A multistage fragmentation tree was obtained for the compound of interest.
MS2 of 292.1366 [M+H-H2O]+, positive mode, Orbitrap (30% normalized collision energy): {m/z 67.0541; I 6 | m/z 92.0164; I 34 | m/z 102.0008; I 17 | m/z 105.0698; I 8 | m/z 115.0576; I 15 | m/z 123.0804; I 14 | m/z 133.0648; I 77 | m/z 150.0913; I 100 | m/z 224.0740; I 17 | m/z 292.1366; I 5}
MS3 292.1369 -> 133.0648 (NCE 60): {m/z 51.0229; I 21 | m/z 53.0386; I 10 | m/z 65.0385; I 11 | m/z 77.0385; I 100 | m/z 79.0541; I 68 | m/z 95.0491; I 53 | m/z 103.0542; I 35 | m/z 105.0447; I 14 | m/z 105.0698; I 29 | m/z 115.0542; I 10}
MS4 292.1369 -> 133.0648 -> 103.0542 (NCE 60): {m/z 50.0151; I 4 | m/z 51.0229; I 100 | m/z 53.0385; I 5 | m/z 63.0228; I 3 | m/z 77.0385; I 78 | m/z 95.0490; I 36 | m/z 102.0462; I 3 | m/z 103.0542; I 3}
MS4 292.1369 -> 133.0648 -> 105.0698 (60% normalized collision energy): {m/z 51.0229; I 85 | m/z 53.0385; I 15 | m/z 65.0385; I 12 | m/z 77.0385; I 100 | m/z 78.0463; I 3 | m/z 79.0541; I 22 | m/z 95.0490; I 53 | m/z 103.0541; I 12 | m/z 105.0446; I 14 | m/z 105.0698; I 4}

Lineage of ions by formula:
C16H22NO2S+ -(C7H13NOS)-> C9H9O+ -(CH2O)-> C8H7+
C16H22NO2S+ -(C7H13NOS)-> C9H9O+ -(CO)-> C8H9+
Formula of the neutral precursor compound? C16H23NO3S. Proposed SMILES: C(NC(=O)CSC1CCCC1)C1(O)CCCc2occc21.
